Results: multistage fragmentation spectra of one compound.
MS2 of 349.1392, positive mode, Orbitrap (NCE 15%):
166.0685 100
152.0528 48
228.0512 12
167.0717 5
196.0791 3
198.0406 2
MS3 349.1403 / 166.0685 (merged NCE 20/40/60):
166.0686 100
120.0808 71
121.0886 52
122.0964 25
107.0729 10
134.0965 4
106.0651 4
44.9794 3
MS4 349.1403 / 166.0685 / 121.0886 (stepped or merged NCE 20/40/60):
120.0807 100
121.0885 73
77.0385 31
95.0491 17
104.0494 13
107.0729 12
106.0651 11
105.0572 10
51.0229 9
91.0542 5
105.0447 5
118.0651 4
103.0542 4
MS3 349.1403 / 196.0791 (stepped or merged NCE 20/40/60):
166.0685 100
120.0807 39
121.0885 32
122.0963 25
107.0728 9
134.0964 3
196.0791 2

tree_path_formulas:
C18H25N2OS2+, minus C9H13NOS gives C9H12NS+, minus CHS gives C8H11N+
C18H25N2OS2+, minus C8H11NS gives C10H14NOS+
{"adduct": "[M+H]+", "formula": "C18H24N2OS2", "smiles": "CN(C)c1ccc(SCOCSc2ccc(N(C)C)cc2)cc1"}
